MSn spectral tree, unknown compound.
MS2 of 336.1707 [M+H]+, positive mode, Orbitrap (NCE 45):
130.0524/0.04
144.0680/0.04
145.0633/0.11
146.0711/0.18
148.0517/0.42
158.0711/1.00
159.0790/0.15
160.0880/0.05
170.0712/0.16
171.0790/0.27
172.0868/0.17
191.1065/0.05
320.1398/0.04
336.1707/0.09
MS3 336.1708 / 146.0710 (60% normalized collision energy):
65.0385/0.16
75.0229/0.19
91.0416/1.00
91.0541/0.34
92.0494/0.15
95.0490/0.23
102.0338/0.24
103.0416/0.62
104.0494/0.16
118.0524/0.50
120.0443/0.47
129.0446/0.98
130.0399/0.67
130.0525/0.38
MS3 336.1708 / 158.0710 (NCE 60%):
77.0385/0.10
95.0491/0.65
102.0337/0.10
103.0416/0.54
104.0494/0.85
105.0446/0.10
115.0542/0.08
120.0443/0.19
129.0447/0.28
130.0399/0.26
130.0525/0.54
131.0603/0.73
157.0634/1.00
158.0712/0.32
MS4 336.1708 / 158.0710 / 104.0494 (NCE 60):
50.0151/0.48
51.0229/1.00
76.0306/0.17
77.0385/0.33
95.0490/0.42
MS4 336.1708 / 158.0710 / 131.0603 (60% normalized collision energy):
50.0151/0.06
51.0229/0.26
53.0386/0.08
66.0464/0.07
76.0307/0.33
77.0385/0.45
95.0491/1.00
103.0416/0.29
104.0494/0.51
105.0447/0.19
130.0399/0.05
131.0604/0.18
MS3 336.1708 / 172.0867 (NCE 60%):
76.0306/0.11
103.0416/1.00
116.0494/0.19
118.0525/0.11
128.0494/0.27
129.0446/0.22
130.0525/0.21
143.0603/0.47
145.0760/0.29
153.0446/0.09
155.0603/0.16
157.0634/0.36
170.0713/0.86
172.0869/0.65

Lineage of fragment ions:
C20H22N3O2+, minus C12H14O2 gives C8H8N3+
C20H22N3O2+, minus C11H14O2 gives C9H8N3+, minus C2H2N2 gives C7H6N+
C20H22N3O2+, minus C11H14O2 gives C9H8N3+, minus CHN gives C8H7N2+
C20H22N3O2+, minus C10H12O2 gives C10H10N3+
Q: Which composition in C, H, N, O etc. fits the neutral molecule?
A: C20H21N3O2
Q: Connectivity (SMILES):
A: COc1cccc(C2CCN(c3ncnc4ccccc34)C2)c1OC
